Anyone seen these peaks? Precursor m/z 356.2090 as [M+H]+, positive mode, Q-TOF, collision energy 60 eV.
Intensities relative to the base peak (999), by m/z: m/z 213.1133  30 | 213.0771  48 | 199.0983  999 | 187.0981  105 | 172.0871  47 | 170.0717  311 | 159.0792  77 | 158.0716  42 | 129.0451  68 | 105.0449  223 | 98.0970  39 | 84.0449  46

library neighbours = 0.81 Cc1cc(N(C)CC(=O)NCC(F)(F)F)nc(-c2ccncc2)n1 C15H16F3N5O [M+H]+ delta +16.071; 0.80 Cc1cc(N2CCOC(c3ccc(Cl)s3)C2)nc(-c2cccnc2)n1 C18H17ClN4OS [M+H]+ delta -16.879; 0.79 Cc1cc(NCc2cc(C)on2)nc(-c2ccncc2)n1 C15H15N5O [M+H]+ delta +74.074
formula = C19H25N5O2
fragments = 199.0983 C11H11N4+; 187.0981 C10H11N4+; 172.0871 C10H10N3+; 170.0717 C10H8N3+; 105.0449 C6H5N2+
smiles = Cc1cc(NCCC(=O)N2CC(C)OC(C)C2)nc(-c2ccncc2)n1
